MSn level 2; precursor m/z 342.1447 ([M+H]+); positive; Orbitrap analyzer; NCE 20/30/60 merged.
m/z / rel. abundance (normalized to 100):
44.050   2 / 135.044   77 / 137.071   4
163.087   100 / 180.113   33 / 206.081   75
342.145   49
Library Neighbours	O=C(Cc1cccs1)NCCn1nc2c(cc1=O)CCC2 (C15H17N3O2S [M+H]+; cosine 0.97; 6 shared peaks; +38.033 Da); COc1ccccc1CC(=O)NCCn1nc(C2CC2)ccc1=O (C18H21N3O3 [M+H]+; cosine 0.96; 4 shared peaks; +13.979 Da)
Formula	C18H19N3O4
Fragments	206.081 C11H12NO3+; 163.087 C9H11N2O+; 135.044 C8H7O2+
Diagnostic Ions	135.044 = methylenedioxybenzyl or methoxybenzoyl
Smiles	O=C(Cc1ccc2c(c1)OCO2)NCCn1nc2c(cc1=O)CCC2
